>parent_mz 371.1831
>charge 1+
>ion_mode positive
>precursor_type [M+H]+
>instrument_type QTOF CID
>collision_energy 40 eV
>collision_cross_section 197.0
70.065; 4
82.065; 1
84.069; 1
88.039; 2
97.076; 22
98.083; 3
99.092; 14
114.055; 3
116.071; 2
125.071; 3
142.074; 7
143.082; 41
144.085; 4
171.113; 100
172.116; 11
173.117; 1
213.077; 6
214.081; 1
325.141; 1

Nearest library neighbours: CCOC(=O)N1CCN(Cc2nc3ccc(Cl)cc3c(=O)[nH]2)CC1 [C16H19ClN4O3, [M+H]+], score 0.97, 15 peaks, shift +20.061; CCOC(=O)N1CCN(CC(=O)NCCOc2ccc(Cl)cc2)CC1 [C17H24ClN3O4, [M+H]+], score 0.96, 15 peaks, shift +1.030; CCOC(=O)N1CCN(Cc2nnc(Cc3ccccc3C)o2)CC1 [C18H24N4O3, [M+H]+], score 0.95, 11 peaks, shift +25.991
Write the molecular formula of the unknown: C18H22N6O3
Detected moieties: tertiary amine; carbamate; benzene ring; piperazine; pyrimidine
Report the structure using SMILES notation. CCOC(=O)N1CCN(Cc2nnc3n(C)c(=O)c4ccccc4n23)CC1
